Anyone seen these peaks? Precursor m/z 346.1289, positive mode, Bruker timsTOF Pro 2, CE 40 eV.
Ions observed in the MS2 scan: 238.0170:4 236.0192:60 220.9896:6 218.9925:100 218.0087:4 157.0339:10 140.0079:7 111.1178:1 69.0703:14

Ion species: [M+H]+. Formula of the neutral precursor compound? C16H21F2NO3S. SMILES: CS(=O)(=O)c1ccc(F)c(C(=O)NC2CCCCCCC2)c1F.
